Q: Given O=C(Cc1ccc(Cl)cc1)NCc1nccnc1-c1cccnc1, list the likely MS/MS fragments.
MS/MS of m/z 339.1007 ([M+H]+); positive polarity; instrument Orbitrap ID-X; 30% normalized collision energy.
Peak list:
125.015 19
170.071 65
187.098 100
201.102 3
339.100 33
